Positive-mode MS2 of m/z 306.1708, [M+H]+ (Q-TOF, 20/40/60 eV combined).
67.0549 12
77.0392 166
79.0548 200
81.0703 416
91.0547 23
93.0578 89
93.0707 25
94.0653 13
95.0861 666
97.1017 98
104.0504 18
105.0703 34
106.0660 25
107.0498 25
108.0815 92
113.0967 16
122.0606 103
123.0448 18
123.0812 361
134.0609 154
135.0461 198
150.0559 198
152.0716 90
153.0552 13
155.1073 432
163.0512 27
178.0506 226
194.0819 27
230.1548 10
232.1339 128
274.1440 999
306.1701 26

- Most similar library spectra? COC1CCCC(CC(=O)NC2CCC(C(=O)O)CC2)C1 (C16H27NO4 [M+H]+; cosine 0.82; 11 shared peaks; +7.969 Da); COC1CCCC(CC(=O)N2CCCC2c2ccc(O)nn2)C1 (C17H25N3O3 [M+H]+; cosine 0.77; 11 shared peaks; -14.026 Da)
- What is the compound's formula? C17H23NO4
- Which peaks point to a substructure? 77.0392 = phenyl
- SMILES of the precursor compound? COC1CCCC(CC(=O)Nc2ccc(C(=O)O)c(C)c2)C1
